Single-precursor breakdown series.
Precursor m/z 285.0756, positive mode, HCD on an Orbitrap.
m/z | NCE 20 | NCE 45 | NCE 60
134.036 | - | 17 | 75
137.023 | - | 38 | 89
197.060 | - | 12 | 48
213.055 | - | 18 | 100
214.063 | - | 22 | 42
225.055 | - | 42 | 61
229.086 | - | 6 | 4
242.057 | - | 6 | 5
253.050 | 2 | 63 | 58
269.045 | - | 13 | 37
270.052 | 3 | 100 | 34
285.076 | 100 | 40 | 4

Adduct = [M+H]+
Formula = C16H12O5
Class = Isoflavonoids
Smiles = COc1cc(-c2coc3cc(O)ccc3c2=O)ccc1O
Name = 3'-Methoxydaidzein
Main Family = Fabaceae
